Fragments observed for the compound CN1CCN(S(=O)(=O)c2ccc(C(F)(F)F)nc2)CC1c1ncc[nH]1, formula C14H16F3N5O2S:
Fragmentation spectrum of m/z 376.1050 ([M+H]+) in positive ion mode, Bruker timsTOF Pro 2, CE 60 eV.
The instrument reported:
69.0455; 13 | 81.0455; 3 | 82.0531; 13 | 83.0611; 3 | 96.0684; 5 |
97.0763; 100 | 122.0722; 3
